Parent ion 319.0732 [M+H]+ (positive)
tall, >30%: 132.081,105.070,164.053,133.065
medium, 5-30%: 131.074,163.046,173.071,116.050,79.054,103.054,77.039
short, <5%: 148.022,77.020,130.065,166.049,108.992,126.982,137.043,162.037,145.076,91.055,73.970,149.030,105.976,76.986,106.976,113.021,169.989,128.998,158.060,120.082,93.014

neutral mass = 318.0650
formula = C13H13F3N2O2S
groups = alcohol, thioether, benzene ring, trifluoromethyl
smiles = Cc1ccc(-c2nnc(SCC(O)C(F)(F)F)o2)cc1C
instrument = Bruker timsTOF Pro 2
collision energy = 40 eV
ccs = 169.7
